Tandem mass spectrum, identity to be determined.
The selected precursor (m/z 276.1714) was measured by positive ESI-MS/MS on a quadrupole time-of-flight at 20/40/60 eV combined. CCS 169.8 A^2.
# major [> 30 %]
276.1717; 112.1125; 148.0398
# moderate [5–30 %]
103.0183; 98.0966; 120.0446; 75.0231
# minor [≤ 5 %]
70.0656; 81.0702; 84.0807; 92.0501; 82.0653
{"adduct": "[M+H]+", "fragments": "148.0398 C8H6NO2+, 112.1125 C7H14N+, 103.0183 C7H3O+", "formula": "C15H21N3O2", "rdbe": "7", "groups": "amide, tertiary amine, benzene ring, pyrrolidine", "smiles": "CC1CCC(CNC(=O)c2ccc(C(N)=O)cc2)N1C", "name": "N1-{[(2S,5S)-1,5-dimethylpyrrolidin-2-yl]methyl}benzene-1,4-dicarboxamide"}
